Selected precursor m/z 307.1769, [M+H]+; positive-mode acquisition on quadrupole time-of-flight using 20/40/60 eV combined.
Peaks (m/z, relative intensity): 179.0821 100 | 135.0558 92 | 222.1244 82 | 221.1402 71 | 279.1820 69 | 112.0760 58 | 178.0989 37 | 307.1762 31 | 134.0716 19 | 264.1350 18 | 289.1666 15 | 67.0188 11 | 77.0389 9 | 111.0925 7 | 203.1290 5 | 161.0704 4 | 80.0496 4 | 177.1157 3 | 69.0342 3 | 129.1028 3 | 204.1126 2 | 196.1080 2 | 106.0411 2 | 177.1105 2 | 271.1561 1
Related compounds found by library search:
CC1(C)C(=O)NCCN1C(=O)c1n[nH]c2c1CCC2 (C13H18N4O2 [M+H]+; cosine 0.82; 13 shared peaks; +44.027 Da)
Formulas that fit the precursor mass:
C15H22N4O3 (+1.4 ppm), C15H30O2S2 (+2.9 ppm), C14H27ClN2O3 (-4.6 ppm), C13H21F3N4O (+9.4 ppm); 15 CHNOPSFCl formulas within 10 ppm
State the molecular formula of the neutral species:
C15H22N4O3
Annotated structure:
CC1Cc2c(C(=O)N3CCNC(=O)C3(C)C)n[nH]c2C(C)O1
Assigned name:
rac-4-[(5R,7S)-5,7-dimethyl-1H,4H,5H,7H-pyrano[3,4-c]pyrazole-3-carbonyl]-3,3-dimethylpiperazin-2-one
